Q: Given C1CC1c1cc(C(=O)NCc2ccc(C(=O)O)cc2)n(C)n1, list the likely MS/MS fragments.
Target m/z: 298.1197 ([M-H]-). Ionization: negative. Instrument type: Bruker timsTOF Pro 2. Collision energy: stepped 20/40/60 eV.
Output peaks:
W (up to 5%): 104.0504 [C7H6N-] | M (5 to 30%): 121.0771 [C7H9N2-] | S (over 30%): 164.0833 [C8H10N3O-] / 254.1303 [C15H16N3O-] / 298.1203 [C16H16N3O3-]
